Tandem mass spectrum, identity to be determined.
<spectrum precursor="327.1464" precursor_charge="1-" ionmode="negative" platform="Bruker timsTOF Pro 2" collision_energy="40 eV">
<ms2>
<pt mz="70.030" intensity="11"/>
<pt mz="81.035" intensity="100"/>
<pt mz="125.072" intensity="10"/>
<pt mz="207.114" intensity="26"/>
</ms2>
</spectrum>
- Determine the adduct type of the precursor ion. [M-H]-
- What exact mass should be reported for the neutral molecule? 328.1535
- Ion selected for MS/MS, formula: C17H19N4O3-
- Can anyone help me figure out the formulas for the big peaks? 207.114 C11H15N2O2-; 125.072 C6H9N2O-; 81.035 C5H5O-; 70.030 C3H4NO-
- Which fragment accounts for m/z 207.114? C11H15N2O2-
- Loss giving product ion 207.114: C6H4N2O
- Provide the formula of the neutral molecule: C17H20N4O3
- Index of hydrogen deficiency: 10
- Contained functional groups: amide, urea, pyridine, piperidine, furan
- SMILES: Cc1ccc(C(=O)NC2CCN(C(=O)Nc3ccncc3)CC2)o1
- Which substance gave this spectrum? 4-(5-methylfuran-2-amido)-N-(pyridin-4-yl)piperidine-1-carboxamide
